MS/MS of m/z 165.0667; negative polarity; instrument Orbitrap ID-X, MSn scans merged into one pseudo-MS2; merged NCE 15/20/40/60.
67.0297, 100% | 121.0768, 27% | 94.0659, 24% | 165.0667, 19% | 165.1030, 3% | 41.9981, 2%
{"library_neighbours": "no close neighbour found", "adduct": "[M-H]-", "neutral_mass": "166.0742", "candidate_formulas": "C8H10N2O2 (-1.5 ppm)", "formula": "C8H10N2O2", "fragments": "121.0768 C7H9N2-, 67.0297 C3H3N2-", "smiles": "O=C(O)c1ccnn1CC1CC1", "name": "1-(cyclopropylmethyl)-1H-pyrazole-5-carboxylic acid"}
